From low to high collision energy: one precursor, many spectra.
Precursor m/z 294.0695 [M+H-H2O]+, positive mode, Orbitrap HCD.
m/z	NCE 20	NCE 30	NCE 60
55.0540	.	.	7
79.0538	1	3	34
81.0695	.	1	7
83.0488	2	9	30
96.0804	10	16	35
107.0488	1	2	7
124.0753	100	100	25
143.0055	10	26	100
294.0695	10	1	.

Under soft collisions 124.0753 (C7H10NO+) leads; under hard collisions 143.0055 (C7H5ClF+) leads.
- Top-ranked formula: C15H15ClFNO3
- Connectivity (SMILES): CC(O)(CNC(=O)Cc1c(F)cccc1Cl)c1ccco1
